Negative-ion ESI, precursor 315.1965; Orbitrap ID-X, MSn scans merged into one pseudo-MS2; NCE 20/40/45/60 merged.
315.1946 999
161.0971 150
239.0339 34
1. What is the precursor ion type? [M-H]-
2. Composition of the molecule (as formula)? C20H28O3
3. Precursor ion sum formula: C20H27O3-
4. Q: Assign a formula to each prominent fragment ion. 161.0971 C11H13O-
5. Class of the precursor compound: Lipids and lipid-like molecules > Prenol lipids > Diterpenoids
6. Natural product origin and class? Terpenoids > Diterpenoids > Abietane diterpenoids
7. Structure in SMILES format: CC(C)C1=CC2=CCC3C(C)(C(=O)O)CCCC3(C)C2CC1=O
8. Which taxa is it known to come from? Pinus sylvestris
